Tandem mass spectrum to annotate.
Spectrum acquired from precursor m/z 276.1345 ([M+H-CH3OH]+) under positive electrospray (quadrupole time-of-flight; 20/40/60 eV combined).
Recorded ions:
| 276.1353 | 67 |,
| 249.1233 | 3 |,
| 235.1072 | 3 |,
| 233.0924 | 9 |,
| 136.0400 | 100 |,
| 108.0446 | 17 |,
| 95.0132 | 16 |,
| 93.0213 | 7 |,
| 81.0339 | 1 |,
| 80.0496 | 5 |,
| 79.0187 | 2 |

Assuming [M+H-CH3OH]+, subtracting the adduct gives 276.1345 + 31.0189 = 307.1534 Da for the neutral.
Even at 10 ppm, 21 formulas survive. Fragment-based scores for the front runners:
C15H21N3O4 +0.8 ppm, 100%
C12H22FN3O5 -3.0 ppm, 39%
C10H22ClN7O2 +3.5 ppm, 100%
C9H22N7O3P +4.1 ppm, 100%
C13H26NO5P -4.6 ppm, 37%
Fragment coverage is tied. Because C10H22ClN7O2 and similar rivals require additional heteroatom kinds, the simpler C15H21N3O4 is chosen (+0.8 ppm; RDBE 7).
Given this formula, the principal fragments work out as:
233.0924 C12H13N2O3+, loss of C2H5N
136.0400 C7H6NO2+, loss of C7H12N2O
108.0446 C6H6NO+, loss of C8H12N2O2
95.0132 C5H3O2+, loss of C9H15N3O
93.0213 C5H3NO+, loss of C9H15N2O2
Likely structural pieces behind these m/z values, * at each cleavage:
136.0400 *C(=O)c1ccc(OC)nc1
108.0446 *c1ccc(OC)nc1
93.0213 *Oc1ccc(*)cn1
The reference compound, CNC(=O)C1(COC)CCCN1C(=O)c1ccc(OC)nc1, has the formula C15H21N3O4.
A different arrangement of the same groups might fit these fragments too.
